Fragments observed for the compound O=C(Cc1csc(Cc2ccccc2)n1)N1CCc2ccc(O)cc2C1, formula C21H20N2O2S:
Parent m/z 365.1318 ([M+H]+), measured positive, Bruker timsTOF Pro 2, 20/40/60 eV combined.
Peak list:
365.133 [100.0] (C21H21N2O2S+)
188.053 [57.5] (C11H10NS+)
150.092 [50.9] (C9H12NO+)
91.055 [33.4] (C7H7+)
121.065 [28.8] (C8H9O+)
133.065 [9.2] (C9H9O+)
105.070 [9.1] (C8H9+)
70.995 [7.3]
216.048 [4.9] (C12H10NOS+)
190.049 [3.1]
Ion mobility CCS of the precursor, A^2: 193.2
